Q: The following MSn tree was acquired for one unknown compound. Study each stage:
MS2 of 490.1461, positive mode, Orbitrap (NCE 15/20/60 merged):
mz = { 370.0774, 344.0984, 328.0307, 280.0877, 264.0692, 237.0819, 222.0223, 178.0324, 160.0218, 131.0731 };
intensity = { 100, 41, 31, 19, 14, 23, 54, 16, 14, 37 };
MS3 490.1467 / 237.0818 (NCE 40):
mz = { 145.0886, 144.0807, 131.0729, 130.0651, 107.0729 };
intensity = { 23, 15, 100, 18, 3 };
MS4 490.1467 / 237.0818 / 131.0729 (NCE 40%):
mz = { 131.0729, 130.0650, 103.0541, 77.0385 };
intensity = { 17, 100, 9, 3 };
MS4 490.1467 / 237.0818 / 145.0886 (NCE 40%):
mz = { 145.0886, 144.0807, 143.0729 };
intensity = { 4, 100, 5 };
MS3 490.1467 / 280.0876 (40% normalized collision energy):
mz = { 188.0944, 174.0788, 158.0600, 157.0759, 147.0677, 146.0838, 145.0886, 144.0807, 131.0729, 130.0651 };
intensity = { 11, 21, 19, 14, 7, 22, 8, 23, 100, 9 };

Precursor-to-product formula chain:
C23H28N3O5S2+, minus C11H13N2O3S gives C12H15NO2S+
1. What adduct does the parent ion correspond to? [M+H]+
2. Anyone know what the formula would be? C23H27N3O5S2
3. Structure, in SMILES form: CCCS(=O)(=O)c1c(S(=O)(=O)CCC)c2c(C)cccn2c1C(=O)NN=Cc1ccccc1
